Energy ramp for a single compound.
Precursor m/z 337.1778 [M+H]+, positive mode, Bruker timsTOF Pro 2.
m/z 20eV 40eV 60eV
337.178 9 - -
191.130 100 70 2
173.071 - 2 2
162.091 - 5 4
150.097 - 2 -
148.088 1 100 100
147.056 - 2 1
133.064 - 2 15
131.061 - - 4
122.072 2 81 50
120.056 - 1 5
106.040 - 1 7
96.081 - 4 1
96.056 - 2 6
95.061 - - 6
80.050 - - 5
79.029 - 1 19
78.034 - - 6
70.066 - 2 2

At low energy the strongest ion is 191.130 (C10H15N4+), but at high energy 148.088 (C8H10N3+) outgrows it.
Exercise: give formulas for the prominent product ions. 191.130 C10H15N4+, 148.088 C8H10N3+, 122.072 C6H8N3+, 79.029 C4H3N2+. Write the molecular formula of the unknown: C18H20N6O. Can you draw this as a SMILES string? CC(c1nc2ccccc2c(=O)[nH]1)N1CCN(c2ncccn2)CC1.
